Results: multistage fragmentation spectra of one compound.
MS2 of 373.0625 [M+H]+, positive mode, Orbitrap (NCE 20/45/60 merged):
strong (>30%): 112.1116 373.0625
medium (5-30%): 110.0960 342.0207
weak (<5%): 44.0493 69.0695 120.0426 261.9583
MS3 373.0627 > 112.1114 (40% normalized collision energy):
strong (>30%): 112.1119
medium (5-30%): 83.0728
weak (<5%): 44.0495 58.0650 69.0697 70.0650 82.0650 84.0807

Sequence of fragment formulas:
C12H18IN6+ -(C5H4IN5)-> C7H14N+
{"formula": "C12H17IN6", "smiles": "CN1CCC(Cn2nc(I)c3c(N)ncnc32)CC1"}
